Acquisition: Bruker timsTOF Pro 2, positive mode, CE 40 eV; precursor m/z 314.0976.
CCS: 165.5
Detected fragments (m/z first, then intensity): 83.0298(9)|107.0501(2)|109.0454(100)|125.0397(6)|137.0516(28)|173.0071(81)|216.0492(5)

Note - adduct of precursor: [M+H]+
Molecular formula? C13H16FN3O3S
What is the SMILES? CCc1noc(CN(C)S(=O)(=O)c2cc(C)ccc2F)n1
